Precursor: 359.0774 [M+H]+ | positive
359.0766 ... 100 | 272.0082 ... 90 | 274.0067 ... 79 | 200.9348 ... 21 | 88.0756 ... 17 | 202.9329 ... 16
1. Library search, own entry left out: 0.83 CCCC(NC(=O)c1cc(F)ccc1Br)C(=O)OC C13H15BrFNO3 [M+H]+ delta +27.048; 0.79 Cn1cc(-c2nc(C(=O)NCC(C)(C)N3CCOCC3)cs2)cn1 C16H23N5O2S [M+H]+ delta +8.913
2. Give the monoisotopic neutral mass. 358.0692
3. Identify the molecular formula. C15H20BrFN2O2
4. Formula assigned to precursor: C15H21BrFN2O2+
5. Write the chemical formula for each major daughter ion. 272.0082 C11H12BrFNO+; 200.9348 C7H3BrFO+; 88.0756 C4H10NO+
6. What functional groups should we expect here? amide; tertiary amine; benzene ring; morpholine; aryl fluoride; aryl bromide
7. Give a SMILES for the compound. CC(C)(CNC(=O)c1ccc(F)cc1Br)N1CCOCC1
8. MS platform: Bruker timsTOF Pro 2
9. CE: 20 eV
10. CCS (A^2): 170.0
